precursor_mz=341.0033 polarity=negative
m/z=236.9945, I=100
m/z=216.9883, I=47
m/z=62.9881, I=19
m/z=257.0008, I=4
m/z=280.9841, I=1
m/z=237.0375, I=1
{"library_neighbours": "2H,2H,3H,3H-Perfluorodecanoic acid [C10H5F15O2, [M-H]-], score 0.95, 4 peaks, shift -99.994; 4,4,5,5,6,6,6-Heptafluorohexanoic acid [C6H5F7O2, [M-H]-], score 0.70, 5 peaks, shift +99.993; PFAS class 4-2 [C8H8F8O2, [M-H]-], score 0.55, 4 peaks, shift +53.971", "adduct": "[M-H]-", "formula": "C8H5F11O2", "name": "2H,2H,3H,3H-Perfluorooctanoic acid", "smiles": "O=C(O)CCC(F)(F)C(F)(F)C(F)(F)C(F)(F)C(F)(F)F", "instrument": "Orbitrap ID-X", "collision_energy": "NCE 20"}
